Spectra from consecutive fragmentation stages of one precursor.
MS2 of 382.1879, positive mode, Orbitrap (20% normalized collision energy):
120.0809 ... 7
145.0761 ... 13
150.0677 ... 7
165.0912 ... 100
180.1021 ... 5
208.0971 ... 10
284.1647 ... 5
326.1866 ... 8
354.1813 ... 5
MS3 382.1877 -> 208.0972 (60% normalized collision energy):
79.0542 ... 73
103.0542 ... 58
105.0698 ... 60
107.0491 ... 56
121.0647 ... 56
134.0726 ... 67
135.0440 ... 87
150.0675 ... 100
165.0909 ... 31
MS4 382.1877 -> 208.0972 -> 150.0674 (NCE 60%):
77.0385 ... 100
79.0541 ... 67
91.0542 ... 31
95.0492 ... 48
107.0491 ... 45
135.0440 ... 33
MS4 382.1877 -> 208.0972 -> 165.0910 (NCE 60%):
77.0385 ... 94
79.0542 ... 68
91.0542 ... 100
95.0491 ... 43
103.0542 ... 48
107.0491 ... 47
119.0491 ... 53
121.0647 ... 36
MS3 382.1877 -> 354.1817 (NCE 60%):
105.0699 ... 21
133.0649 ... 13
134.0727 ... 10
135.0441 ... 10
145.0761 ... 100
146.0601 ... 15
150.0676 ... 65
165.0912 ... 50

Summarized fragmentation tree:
C20H24N5O3+ -(C9H10N4)-> C11H14NO3+ -(C2H4NO)-> C9H10O2+
C20H24N5O3+ -(C9H10N4)-> C11H14NO3+ -(CHNO)-> C10H13O2+
C20H24N5O3+ -(N2)-> C20H24N3O3+
ADDUCT: [M+H]+
FORMULA: C20H23N5O3
SMILES: COc1ccc(CCNC(=O)C(Cc2ccccc2)n2cnnn2)cc1OC
